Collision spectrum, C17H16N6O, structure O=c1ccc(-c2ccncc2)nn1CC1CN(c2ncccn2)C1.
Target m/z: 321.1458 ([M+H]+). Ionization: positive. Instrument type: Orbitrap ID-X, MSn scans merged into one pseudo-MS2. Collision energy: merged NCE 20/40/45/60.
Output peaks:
# INTENSE [above 30% of base peak]
97.0395; 108.0554; 148.0867; 226.0975; 321.1455
# MODERATE [5-30%]
53.0134; 81.0446; 96.0442; 104.0493; 132.0442; 186.0661; 198.1025
